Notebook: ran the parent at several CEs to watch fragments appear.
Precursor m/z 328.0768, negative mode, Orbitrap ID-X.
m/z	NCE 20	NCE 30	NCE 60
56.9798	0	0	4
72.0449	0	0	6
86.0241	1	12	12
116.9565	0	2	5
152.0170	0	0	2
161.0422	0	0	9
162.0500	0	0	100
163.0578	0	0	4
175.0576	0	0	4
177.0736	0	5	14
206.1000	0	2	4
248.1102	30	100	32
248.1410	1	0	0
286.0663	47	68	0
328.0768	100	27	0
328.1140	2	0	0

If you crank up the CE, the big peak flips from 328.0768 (C15H19ClNO3S-) to 162.0500 (C10H10S-).
1. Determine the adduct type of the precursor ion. [M-H]-
2. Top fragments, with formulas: 286.0663 C13H17ClNO2S-; 248.1102 C14H18NOS-; 177.0736 C11H13S-; 162.0500 C10H10S-; 86.0241 C3H4NO2-
3. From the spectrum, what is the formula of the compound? C15H20ClNO3S
4. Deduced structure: CC(=O)N(CC(=O)O)CC1(c2ccc(Cl)s2)CCCCC1
